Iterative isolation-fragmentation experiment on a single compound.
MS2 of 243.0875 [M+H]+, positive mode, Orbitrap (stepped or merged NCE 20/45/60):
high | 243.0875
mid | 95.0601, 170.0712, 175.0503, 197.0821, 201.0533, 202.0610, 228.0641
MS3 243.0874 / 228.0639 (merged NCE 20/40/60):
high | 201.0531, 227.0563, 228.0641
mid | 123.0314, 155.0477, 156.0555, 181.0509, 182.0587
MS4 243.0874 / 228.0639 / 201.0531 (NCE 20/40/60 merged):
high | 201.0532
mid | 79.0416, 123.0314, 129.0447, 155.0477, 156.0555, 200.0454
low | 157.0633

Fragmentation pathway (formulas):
C12H11N4O2+, minus CH3 gives C11H8N4O2+, minus CHN gives C10H7N3O2+
FORMULA: C12H10N4O2
SMILES: c1(C(=O)O)ccn2cc(-c3cnn(C)c3)nc2c1
